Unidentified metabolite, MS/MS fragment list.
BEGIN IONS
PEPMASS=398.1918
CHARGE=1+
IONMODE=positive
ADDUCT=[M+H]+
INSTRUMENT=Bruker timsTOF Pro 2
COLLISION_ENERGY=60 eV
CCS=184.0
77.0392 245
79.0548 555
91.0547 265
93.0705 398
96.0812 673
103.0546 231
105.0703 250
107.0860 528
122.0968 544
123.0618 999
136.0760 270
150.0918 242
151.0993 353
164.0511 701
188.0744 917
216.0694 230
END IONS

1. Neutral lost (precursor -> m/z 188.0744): C11H15FN2O
2. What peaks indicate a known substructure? 91.0547 = benzyl/tropylium
3. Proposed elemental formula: C19H28FN3O3S
4. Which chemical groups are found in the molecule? sulfone; tertiary amine; urea; benzene ring; piperidine; aryl fluoride
5. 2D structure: CN(C)Cc1cc(CNC(=O)N2CCCC3(CCS(=O)(=O)C3)C2)ccc1F
